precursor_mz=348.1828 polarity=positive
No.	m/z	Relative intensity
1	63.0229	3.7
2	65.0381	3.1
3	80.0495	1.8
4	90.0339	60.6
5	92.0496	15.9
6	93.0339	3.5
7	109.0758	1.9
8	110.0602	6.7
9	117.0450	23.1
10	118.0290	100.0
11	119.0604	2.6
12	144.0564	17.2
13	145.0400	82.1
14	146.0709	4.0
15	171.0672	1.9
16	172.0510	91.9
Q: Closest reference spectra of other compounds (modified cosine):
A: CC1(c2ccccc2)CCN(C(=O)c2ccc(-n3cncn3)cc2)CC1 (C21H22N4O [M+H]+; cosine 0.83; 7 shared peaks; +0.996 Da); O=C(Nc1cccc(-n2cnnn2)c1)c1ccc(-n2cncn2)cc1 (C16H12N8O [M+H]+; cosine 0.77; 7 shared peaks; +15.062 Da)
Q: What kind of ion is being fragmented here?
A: [M+H]+
Q: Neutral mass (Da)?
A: 347.1746
Q: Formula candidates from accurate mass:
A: C9H24ClF2N9O (-1.5 ppm), C18H26N3O2P (-2.1 ppm), C20H21N5O (+2.6 ppm), C16H29NO5S (-3.2 ppm), C11H24F3N5O4 (-7.2 ppm); 38 CHNOPSFCl formulas within 10 ppm
Q: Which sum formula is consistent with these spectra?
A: C20H21N5O
Q: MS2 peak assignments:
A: 172.0510 C9H6N3O+, 146.0709 C8H8N3+, 145.0400 C8H5N2O+, 144.0564 C8H6N3+, 118.0290 C7H4NO+, 117.0450 C7H5N2+, 92.0496 C6H6N+, 90.0339 C6H4N+
Q: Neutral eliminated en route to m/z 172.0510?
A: C11H16N2
Q: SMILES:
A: O=C(Nc1cccc(NC2CCCC2)c1)c1ccc(-n2cncn2)cc1
Q: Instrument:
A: Bruker timsTOF Pro 2
Q: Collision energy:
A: 60 eV
Q: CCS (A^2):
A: 198.7
